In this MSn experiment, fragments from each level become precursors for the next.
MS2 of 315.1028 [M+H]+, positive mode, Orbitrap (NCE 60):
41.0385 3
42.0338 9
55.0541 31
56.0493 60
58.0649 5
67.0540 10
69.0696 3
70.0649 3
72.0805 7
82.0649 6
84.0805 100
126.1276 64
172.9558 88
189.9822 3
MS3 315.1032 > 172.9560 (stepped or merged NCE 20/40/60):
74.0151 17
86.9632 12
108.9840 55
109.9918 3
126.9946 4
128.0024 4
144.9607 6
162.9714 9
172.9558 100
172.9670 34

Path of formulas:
C15H21Cl2N2O+ -(C8H18N2)-> C7H3Cl2O+
Question: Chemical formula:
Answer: C15H20Cl2N2O
Question: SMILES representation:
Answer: CC(C)N1CCC(NC(=O)c2c(Cl)cccc2Cl)CC1
